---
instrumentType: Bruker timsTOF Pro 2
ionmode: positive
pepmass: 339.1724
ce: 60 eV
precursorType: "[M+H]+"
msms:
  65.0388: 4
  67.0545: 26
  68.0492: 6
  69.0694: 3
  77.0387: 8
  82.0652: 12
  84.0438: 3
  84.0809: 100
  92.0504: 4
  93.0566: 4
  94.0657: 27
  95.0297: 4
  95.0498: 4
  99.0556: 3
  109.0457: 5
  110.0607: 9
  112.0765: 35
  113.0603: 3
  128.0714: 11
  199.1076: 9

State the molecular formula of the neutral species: C17H23FN2O4. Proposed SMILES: CCOC(=O)C1CCN(C(=O)NCCOc2ccc(F)cc2)CC1.
